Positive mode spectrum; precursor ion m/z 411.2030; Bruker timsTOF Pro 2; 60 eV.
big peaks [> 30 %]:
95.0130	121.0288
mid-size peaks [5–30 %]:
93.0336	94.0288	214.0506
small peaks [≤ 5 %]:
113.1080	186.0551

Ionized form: [M+H]+
Neutral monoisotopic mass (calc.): 410.1954
Which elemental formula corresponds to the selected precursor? C22H27N4O4+
Elemental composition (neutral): C22H26N4O4
What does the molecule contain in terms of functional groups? amide; tertiary amine; benzene ring; piperazine; furan
Suggested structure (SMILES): CC(C(=O)NC1CC1)N1CCN(C(=O)c2ccc(NC(=O)c3ccco3)cc2)CC1
